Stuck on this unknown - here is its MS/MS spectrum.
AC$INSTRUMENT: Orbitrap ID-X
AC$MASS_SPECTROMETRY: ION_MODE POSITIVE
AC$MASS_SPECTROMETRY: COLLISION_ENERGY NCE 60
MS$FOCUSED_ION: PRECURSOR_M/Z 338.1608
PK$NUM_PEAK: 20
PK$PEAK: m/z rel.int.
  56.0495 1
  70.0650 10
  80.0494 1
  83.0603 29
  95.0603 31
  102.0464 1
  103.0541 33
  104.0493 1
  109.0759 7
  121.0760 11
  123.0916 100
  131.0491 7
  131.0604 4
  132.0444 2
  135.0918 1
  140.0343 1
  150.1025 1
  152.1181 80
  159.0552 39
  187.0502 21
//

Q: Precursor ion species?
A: [M+H]+
Q: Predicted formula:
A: C18H19N5O2
Q: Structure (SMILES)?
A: Cn1ccnc1C1CCN(C(=O)Cc2n[nH]c(=O)c3ccccc23)C1
